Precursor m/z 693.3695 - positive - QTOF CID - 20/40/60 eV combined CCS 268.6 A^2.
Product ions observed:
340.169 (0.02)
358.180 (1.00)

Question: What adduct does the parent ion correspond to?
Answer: [2M+Na]+
Question: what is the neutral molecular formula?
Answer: C19H26FNO3
